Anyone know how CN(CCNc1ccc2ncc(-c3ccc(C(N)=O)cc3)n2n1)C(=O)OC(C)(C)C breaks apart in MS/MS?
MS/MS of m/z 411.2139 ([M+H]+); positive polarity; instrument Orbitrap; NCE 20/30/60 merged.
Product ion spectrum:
{"m_z": [107.0603, 118.0650, 237.1137, 254.1039, 280.1197, 311.1622, 355.1519, 411.2153],
 "rel_int": [0.213, 0.127, 0.136, 0.839, 0.699, 1.000, 0.713, 0.226]}
